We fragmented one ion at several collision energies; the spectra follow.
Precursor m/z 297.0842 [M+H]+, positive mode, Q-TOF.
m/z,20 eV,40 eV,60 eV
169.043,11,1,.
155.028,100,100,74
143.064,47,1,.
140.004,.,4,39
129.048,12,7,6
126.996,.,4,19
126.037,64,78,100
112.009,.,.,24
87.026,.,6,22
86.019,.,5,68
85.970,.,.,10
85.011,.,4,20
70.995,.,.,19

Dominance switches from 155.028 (C6H7N2OS+) to 126.037 (C6H8NS+) across the collision energy range.
Formula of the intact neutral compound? C12H16N4OS2. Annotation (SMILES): CCc1cnc(NC(=O)NCc2nc(C)c(C)s2)s1.
